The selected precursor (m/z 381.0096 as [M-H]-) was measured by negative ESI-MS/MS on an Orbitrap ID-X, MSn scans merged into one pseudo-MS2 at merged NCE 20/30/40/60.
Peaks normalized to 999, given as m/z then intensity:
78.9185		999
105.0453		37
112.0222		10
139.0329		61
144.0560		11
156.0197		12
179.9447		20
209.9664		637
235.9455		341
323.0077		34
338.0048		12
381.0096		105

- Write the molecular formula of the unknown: C16H11BrN6O
- Structure, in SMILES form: O=C(Nc1n[nH]c2cc(Br)ccc12)c1cc(-c2cccnc2)n[nH]1
